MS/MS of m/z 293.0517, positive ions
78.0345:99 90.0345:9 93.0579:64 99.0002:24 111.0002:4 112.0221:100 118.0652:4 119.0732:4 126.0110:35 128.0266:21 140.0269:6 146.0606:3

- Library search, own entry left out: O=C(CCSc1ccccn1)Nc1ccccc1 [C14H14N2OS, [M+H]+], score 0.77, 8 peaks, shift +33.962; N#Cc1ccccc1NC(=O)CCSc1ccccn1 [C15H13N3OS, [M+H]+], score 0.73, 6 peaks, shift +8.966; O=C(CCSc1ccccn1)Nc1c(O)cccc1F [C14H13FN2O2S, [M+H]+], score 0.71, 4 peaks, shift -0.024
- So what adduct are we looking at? [M+H]+
- Formulas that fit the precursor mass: C7H12F4N4S2 (+1.6 ppm), C14H13ClN2OS (+2.4 ppm), C13H18Cl2OS (-3.8 ppm); 65 CHNOPSFCl formulas within 10 ppm
- What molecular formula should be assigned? C14H13ClN2OS
- What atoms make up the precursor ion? C14H14ClN2OS+
- Major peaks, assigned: 112.0221 C5H6NS+, 93.0579 C6H7N+, 78.0345 C5H4N+
- Rings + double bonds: 9
- Structural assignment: O=C(CCSc1ccccn1)Nc1ccccc1Cl
- Assigned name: N-(2-chlorophenyl)-3-(pyridin-2-ylsulfanyl)propanamide
- Instrument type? Bruker timsTOF Pro 2
- Energy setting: 60 eV
- Collision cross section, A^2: 164.3
